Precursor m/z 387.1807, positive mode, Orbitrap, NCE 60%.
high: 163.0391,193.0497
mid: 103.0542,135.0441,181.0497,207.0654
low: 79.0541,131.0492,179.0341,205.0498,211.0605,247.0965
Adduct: [M+H]+
Neutral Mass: 386.1729
Diagnostic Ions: 135.0441 = methylenedioxybenzyl or methoxybenzoyl
Formula: C22H26O6
Rdbe: 10
Groups: ketone, alcohol, methoxy, benzene ring
Smiles: COc1cc(OC)c2c(c1CC(O)C(C)(C)O)OC(c1ccccc1)CC2=O
Name: 8-(2,3-dihydroxy-3-methylbutyl)-5,7-dimethoxy-2-phenyl-2,3-dihydrochromen-4-one
